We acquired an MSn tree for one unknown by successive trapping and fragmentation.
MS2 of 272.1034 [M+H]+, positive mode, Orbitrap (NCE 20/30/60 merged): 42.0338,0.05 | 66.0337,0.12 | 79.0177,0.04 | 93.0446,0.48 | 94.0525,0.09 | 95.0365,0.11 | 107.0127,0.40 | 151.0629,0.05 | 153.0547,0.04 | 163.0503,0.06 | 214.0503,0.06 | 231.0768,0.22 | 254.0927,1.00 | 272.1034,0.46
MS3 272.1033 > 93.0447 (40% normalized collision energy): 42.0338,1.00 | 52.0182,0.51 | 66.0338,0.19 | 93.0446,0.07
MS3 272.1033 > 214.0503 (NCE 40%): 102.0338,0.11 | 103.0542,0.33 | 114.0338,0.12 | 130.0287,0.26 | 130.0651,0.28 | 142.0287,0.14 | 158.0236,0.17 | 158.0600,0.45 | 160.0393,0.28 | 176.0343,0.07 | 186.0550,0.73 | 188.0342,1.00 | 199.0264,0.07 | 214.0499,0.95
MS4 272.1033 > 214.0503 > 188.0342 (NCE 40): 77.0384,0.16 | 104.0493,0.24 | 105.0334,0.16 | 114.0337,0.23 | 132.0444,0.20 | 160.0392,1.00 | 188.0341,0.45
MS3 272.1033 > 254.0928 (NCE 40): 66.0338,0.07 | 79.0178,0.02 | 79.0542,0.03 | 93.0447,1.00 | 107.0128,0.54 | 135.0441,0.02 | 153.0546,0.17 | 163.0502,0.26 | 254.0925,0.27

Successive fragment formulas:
C14H14N3O3+ -(C9H9NO3)-> C5H5N2+
C14H14N3O3+ -(C2H6N2)-> C12H8NO3+ -(C2H2)-> C10H6NO3+
C14H14N3O3+ -(H2O)-> C14H12N3O2+
1. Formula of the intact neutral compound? C14H13N3O3
2. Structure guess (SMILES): Cc1nccc(C(=O)Nc2ccc3c(c2)OCCO3)n1
